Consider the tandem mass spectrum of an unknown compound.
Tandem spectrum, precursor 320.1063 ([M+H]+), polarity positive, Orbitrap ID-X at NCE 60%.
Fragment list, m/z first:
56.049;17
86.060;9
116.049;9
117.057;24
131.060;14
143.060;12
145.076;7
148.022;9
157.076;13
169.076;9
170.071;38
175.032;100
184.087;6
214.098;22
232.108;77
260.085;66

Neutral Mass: 319.0991
Precursor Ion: C15H18N3O3S+
Fragments: 260.085 C13H14N3OS+, 175.032 C9H7N2S+, 170.071 C10H8N3+
Formula: C15H17N3O3S
Smiles: COC(=O)CSc1nc(N2CCOCC2)c2ccccc2n1
